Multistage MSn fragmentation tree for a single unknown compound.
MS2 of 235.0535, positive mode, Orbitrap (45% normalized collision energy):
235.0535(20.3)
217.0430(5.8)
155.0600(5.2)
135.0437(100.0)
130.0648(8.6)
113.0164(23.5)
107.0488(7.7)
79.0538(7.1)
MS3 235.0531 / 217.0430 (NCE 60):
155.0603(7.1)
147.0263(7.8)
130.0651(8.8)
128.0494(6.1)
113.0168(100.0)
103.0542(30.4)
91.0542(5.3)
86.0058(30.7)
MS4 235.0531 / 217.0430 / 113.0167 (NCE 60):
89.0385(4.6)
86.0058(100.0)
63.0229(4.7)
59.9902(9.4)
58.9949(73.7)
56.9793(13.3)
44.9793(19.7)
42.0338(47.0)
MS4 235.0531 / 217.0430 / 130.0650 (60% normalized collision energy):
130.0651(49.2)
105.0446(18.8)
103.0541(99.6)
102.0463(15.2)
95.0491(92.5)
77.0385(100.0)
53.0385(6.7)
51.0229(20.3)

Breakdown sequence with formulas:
C11H11N2O2S+, minus H2O gives C11H9N2OS+, minus C7H4O gives C4H5N2S+
{"adduct": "[M+H]+", "formula": "C11H10N2O2S", "smiles": "Nc1ncc(Cc2cccc(C(=O)O)c2)s1"}
